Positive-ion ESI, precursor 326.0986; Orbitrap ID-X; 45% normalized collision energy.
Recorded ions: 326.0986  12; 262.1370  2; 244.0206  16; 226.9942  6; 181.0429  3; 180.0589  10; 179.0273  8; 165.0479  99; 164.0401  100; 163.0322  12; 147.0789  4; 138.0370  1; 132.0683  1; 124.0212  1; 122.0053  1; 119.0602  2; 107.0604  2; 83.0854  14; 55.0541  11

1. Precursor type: [M+H]+
2. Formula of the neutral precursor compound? C14H19N3O2S2
3. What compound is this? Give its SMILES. Cn1nccc1-c1csc(S(=O)(=O)NC2CCCCC2)c1
4. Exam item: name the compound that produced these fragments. N-CYCLOHEXYL-4-(1-METHYL-1H-PYRAZOL-5-YL)THIOPHENE-2-SULFONAMIDE
